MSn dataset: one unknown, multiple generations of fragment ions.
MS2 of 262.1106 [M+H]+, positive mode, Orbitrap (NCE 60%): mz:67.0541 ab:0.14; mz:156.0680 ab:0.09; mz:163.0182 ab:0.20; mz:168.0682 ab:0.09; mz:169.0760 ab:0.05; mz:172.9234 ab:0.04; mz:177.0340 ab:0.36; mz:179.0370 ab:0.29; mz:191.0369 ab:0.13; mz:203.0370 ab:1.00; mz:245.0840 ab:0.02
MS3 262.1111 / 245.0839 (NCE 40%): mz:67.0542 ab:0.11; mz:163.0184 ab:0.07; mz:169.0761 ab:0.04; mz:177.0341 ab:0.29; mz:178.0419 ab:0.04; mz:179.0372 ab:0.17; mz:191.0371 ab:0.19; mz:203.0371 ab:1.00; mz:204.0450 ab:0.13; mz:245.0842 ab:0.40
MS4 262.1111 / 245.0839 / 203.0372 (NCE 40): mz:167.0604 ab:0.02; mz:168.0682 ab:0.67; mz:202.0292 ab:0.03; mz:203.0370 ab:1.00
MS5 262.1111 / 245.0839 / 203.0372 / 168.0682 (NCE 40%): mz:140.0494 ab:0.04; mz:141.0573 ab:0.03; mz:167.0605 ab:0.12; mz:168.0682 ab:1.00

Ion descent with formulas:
C14H17ClN3+, minus H3N gives C14H14ClN2+, minus C3H6 gives C11H8ClN2+, minus Cl gives C11H8N2+
formula	C14H16ClN3
smiles	NC(CNc1ccnc2cc(Cl)ccc12)C1CC1
